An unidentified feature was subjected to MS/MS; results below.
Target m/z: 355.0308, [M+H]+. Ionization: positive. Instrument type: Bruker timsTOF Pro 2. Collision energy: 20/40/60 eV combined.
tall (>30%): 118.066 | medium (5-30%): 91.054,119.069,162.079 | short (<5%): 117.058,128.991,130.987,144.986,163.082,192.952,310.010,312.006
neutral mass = 354.0241
precursor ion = C15H13ClFN2O3S+
fragments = 118.066 C8H8N+; 91.054 C7H7+
diagnostic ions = 91.054 = benzyl/tropylium
formula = C15H12ClFN2O3S
rdbe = 10
groups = amide; aniline nitrogen; sulfonamide; benzene ring; aryl fluoride; aryl chloride
smiles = NC(=O)C1Cc2ccccc2N1S(=O)(=O)c1ccc(F)cc1Cl
